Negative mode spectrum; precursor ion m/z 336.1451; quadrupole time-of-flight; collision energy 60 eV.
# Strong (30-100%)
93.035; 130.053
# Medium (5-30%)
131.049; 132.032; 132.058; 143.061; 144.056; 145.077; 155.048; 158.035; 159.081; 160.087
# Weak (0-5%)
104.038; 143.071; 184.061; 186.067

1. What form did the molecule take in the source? [M-H]-
2. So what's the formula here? C18H19N5O2
3. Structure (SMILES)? CCc1nnnn1-c1ccccc1NC(=O)C(C)Oc1ccccc1
